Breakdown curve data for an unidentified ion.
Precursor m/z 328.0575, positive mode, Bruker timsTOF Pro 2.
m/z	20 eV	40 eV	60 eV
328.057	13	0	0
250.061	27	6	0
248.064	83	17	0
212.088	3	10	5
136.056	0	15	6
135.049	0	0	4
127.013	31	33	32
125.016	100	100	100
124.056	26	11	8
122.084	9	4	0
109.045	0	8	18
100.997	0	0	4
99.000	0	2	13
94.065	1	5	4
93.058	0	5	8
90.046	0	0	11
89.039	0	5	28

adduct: [M+H]+
fragments: 248.064 C14H12ClFN+; 136.056 C8H7FN+; 125.016 C7H6Cl+; 124.056 C7H7FN+; 109.045 C7H6F+; 90.046 C7H6+; 89.039 C7H5+
formula: C15H15ClFNO2S
smiles: CS(=O)(=O)Cc1cc(F)ccc1NCc1ccccc1Cl
